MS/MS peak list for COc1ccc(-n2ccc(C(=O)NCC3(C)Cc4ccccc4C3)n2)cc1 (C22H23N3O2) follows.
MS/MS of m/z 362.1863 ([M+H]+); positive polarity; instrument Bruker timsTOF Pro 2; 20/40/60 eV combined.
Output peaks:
strong (>30%): 201.067 362.187
medium (5-30%): 130.053 142.053 145.101 158.048
weak (<5%): 91.055 117.069 129.045 141.045 146.060 173.071 218.093
Ion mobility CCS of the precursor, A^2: 191.5
